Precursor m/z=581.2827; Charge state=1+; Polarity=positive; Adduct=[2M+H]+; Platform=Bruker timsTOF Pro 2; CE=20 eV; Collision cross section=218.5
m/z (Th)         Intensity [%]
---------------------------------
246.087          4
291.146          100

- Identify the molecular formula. C14H18N4O3
- Calculate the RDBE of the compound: 8
- Write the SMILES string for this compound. CCNC(=O)NC(=O)CNc1cccc2c1CN(C)C2=O
